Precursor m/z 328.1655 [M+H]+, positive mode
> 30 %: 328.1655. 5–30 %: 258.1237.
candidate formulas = C18H21N3O3 (-0.2 ppm), C13H22ClN7O (+2.4 ppm), C15H22FN3O4 (-3.7 ppm), C13H21F4N3O2 (+3.8 ppm), C11H18FN9O2 (+4.5 ppm); 17 CHNOPSFCl formulas within 5 ppm
formula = C18H21N3O3
smiles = CN1CC2(CC3CCC(C2)N3c2nc3ccccc3o2)OCC1=O
instrument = Orbitrap ID-X
collision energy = NCE 20%
